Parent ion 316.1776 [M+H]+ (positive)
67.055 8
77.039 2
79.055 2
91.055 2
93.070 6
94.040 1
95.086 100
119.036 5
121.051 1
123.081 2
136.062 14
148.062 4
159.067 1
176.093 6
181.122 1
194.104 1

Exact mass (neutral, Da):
315.1695
Determine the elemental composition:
C16H21N5O2
Characteristic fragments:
136.062 = protonated adenine
Contained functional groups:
ester, imidazole, pyrimidine
Enter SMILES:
Nc1ncnc2c1ncn2CCCOC(=O)C1CC2CCC1C2
MS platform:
Bruker timsTOF Pro 2
Collision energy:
60 eV
CCS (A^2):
178.4
